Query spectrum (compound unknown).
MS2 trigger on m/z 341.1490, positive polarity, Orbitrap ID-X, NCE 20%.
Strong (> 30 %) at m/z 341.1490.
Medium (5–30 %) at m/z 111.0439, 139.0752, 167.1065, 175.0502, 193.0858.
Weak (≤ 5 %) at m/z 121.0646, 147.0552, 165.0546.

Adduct [M+H]+ -> M = 341.1490 - 1.0073 = 340.1417 Da
Got 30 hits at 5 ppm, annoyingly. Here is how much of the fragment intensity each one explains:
C14H21ClN6O2 +0.8 ppm, 100%
C13H21N6O3P +1.3 ppm, 100%
C19H20N2O4 -1.7 ppm, 100%
Coverage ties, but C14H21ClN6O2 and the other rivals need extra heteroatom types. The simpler C19H20N2O4 is right (-1.7 ppm; RDBE 11).
MS2 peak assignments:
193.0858 C11H13O3+, loss of C8H8N2O
175.0502 C9H7N2O2+, loss of C10H14O2
167.1065 C10H15O2+, loss of C9H6N2O2
139.0752 C8H11O2+, loss of C11H10N2O2
121.0646 C8H9O+, loss of C11H12N2O3
ID: CCOc1ccc(C(=O)Nc2ccc3c(c2)CC(=O)N3)cc1OCC  FORMULA: C19H20N2O4
